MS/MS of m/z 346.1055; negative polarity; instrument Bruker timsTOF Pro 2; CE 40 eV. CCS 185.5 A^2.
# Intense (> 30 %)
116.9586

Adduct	[M-H]-
Formula	C17H21N3OS2
Precursor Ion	C17H20N3OS2-
Smiles	C(C)(NC(=O)C(C)Sc1nncs1)c1ccc2c(c1)CCCC2
